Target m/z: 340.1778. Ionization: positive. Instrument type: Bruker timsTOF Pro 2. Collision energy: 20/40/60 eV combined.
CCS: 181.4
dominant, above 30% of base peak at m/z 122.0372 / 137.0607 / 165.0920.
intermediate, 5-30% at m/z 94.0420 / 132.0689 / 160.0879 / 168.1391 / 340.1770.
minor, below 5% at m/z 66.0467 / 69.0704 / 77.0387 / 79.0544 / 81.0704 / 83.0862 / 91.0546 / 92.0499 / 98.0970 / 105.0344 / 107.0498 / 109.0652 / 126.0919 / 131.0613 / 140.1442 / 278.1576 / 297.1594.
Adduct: [M+H]+
Formula: C18H21N5O2
Smiles: c1(-n2nnnc2C)cccc(NCc2ccc(OC)c(OCC)c2)c1
